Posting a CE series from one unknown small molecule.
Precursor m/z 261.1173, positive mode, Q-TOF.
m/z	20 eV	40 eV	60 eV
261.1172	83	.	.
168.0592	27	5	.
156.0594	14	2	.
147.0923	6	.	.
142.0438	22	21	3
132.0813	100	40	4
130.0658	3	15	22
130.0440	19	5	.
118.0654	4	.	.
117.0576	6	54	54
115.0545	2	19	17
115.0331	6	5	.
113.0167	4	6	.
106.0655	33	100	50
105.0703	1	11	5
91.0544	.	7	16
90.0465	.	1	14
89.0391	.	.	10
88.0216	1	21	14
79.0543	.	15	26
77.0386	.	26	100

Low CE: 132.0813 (C9H10N+) most intense. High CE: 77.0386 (C6H5+) most intense.
Q: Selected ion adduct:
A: [M+H]+
Q: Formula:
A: C13H16N4S
Q: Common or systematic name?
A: 1-(3-ethyl-1,2,4-thiadiazol-5-yl)-N-phenylazetidin-3-amine
Q: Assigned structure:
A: c1ccc(NC2CN(c3nc(CC)ns3)C2)cc1
